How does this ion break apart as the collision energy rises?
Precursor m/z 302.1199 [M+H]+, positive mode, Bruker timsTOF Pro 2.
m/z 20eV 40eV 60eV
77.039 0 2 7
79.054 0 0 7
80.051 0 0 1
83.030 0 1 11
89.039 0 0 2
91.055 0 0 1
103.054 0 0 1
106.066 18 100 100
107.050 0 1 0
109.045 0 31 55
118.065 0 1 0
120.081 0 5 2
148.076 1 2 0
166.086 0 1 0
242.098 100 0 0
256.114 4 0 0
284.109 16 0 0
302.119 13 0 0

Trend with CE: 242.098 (C15H13FNO+) dominant early, 106.066 (C7H8N+) dominant late.
Proposed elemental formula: C17H16FNO3
Molecule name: 3-{4-[2-(3-fluorophenyl)acetamido]phenyl}propanoic acid
Molecular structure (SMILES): O=C(O)CCc1ccc(NC(=O)Cc2cccc(F)c2)cc1
